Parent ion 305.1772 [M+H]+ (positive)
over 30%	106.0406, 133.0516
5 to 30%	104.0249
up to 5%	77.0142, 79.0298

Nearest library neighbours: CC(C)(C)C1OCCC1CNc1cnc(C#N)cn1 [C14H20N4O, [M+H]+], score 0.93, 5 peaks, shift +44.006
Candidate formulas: C18H25ClN2 (-2.3 ppm), C15H28O4S (-3.0 ppm), C19H20N4 (+3.7 ppm), C13H22F2N4O2 (-3.8 ppm), C17H30Cl2 (-8.3 ppm); 19 CHNOPSFCl formulas within 10 ppm
Which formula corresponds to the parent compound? C19H20N4
Formula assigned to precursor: C19H21N4+
Which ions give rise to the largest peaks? 133.0516 C6H5N4+; 106.0406 C5H4N3+; 104.0249 C5H2N3+; 79.0298 C4H3N2+; 77.0142 C4HN2+
Does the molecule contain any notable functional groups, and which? nitrile; benzene ring
Annotation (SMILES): N#Cc1cnc(N2CC3(CCCCC3)C2c2ccccc2)cn1
What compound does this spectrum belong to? 5-{1-phenyl-2-azaspiro[3.5]nonan-2-yl}pyrazine-2-carbonitrile
Instrument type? Bruker timsTOF Pro 2
CE: 40 eV
Collision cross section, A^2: 178.8
